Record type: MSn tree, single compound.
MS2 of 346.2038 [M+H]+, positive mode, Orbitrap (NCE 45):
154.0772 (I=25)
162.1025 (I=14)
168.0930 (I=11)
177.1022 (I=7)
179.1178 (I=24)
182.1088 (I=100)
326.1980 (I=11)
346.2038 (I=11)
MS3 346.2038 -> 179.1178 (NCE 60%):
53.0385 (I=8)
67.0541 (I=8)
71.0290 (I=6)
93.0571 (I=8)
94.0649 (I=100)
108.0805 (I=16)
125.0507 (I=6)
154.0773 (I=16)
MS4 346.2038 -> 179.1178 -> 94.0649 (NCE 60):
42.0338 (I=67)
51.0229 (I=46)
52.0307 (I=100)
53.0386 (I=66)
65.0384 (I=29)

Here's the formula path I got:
C18H25FN5O+ -(C8H10FN3)-> C10H15N2O+ -(C4H7NO)-> C6H8N+
FORMULA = C18H24FN5O
SMILES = CCc1ncnc(N2CCCN(Cc3ccn(C)c(=O)c3)CC2)c1F
